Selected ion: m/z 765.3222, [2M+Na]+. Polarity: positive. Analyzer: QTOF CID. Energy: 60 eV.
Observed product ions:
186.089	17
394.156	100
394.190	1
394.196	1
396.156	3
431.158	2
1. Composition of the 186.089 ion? C10H13NNaO+
2. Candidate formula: C20H25N3O2S
3. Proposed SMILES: CC1(C)CCc2nc(NC(=O)N3CC(O)CC3c3ccccc3)sc2C1
